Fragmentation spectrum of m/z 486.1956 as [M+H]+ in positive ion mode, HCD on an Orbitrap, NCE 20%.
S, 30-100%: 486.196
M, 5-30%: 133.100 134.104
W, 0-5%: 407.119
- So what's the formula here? C27H27N5O2S
- Structural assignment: CC(C)CCn1c(SCc2cc(=O)n3ccccc3n2)nc2c(-c3ccccc3)cn(C)c2c1=O
